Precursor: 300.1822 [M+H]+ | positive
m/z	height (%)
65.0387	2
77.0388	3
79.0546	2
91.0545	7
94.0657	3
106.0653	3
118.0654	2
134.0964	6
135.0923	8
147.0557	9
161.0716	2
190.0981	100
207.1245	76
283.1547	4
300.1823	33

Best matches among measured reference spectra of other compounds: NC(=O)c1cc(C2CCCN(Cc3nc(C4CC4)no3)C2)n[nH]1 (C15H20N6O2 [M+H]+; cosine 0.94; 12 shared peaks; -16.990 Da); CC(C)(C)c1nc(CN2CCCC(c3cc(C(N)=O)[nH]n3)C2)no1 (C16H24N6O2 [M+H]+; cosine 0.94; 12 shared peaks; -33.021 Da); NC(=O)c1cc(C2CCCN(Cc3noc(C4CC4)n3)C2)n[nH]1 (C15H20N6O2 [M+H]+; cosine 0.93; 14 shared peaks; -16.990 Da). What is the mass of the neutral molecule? 299.1746. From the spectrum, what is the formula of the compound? C16H21N5O. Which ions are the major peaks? 207.1245 C10H15N4O+; 190.0981 C10H12N3O+; 147.0557 C8H7N2O+. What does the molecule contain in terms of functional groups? amide; tertiary amine; pyridine; piperidine; pyrazole. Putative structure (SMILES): c1cccc(CCN2CCCC(c3cc(C(N)=O)[nH]n3)C2)n1. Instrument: Bruker timsTOF Pro 2. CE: 20/40/60 eV combined. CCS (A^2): 168.8.
